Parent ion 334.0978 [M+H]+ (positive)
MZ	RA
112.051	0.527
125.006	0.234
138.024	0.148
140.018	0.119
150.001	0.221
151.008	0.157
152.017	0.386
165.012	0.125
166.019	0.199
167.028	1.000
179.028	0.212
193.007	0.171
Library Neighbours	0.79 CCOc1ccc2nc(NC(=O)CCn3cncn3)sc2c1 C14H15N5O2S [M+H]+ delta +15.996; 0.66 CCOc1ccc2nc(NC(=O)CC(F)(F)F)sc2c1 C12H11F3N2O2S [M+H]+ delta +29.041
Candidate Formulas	C8H21Cl2N7OS (0.0 ppm), C14H15N5O3S (+2.9 ppm), C10H15N5O8 (-4.6 ppm), C8H15ClF3N7O2 (-6.8 ppm), C11H25ClNO4PS (-7.6 ppm); 73 CHNOPSFCl formulas within 10 ppm
Formula	C14H15N5O3S
Smiles	c1(=O)n(C)cnn1CC(=O)Nc1nc2ccc(OCC)cc2s1
Instrument	Bruker timsTOF Pro 2
Collision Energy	60 eV
Ccs	178.7
